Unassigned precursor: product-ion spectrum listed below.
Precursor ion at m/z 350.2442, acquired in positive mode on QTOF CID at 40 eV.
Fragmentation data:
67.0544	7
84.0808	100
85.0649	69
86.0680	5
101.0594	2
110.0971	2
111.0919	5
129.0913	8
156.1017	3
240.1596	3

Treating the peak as [M+H]+ leaves a neutral of 350.2442 - 1.0073 = 349.2369 Da.
Q: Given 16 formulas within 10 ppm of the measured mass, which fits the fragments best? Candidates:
C12H31N9OS -0.9 ppm, 98%
C19H31N3O3 +1.1 ppm, 98%
C14H32ClN7O +3.5 ppm, 98%
C15H27N9O +8.8 ppm, 98%
Candidates C19H31N3O3 and C15H27N9O share identical fragment coverage; final call C19H31N3O3 (+1.1 ppm, RDBE 6).
So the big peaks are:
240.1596 C13H22NO3+, loss of C6H10N2
156.1017 C8H14NO2+, loss of C11H18N2O
129.0913 C7H13O2+, loss of C12H19N3O
111.0919 C6H11N2+, loss of C13H21NO3
85.0649 C5H9O+, loss of C14H23N3O2
84.0808 C5H10N+, loss of C14H22N2O3; tetrahydropyridinium (piperidine type)
67.0544 C5H7+, loss of C14H25N3O3
Give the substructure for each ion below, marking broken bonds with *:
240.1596 *C1CCCN(C(=O)C(C)OCC2CCCO2)C1
156.1017 *OC(C)C(=O)N1CCCC(*)C1
129.0913 *C(C)OCC1CCCO1
111.0919 *n1ccnc1C(C)C
The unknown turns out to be 2-[(oxolan-2-yl)methoxy]-1-{3-[2-(propan-2-yl)-1H-imidazol-1-yl]piperidin-1-yl}propan-1-one; its formula is C19H31N3O3 and its SMILES is CC(OCC1CCCO1)C(=O)N1CCCC(n2ccnc2C(C)C)C1.
The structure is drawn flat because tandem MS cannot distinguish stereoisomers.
